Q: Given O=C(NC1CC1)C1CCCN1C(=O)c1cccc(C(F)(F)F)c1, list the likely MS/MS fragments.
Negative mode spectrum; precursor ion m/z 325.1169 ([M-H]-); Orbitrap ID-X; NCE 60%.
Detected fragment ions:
strong (>30%): 183.0113 145.0263
medium (5-30%): 184.0193 182.0603 151.0505 96.0449 41.9981
